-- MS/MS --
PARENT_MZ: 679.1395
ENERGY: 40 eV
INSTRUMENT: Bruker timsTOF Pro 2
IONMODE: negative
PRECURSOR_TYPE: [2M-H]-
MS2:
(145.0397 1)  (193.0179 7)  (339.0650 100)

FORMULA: C17H13ClN4O2
FRAGMENTS: 193.0179 C9H6ClN2O-
SMILES: O=C(NCc1ccc2[nH]c(=O)[nH]c2c1)c1cc2ccc(Cl)cc2[nH]1
